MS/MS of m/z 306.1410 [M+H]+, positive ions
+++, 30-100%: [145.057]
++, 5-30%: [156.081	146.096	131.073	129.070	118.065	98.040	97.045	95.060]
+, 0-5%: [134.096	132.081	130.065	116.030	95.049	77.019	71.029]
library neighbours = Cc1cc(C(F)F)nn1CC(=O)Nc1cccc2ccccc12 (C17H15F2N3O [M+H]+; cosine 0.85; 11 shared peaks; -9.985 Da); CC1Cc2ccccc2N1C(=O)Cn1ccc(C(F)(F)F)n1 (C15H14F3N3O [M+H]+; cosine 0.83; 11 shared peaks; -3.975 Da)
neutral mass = 305.1340
formula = C16H17F2N3O
fragments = 156.081 C11H10N+; 146.096 C10H12N+; 145.057 C6H7F2N2+; 134.096 C9H12N+; 131.073 C9H9N+; 118.065 C8H8N+; 98.040 C5H5FN+; 95.060 C5H7N2+
smiles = Cc1cc(C(F)F)nn1CC(=O)N1c2ccccc2CC1C
name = 1-{[3-(difluoromethyl)-5-methyl-1H-pyrazol-1-yl]acetyl}-2-methylindoline
instrument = Orbitrap ID-X
collision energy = NCE 60%
